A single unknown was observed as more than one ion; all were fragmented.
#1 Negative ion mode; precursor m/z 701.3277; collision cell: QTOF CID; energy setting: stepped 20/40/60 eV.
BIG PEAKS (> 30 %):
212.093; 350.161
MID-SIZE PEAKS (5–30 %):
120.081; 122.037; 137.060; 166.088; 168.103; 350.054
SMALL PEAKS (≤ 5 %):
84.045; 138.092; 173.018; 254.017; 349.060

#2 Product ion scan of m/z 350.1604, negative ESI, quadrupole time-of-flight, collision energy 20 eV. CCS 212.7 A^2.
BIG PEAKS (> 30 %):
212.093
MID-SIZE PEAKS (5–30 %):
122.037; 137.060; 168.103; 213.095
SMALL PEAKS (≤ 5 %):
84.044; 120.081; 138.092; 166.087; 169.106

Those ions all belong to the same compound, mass 351.1675 from 701.3277 as [2M-H]-, 351.1677 from 350.1604 as [M-H]-.
{"formula": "C18H25NO6", "fragments": "from the [2M-H]- precursor, 350.161 C18H24NO6-, 212.093 C10H14NO4-, 168.103 C9H14NO2-, 137.060 C8H9O2-, 122.037 C7H6O2-", "smiles": "COc1cc(C)ccc1OCCC(=O)N(CC(=O)O)C1CCOCC1"}
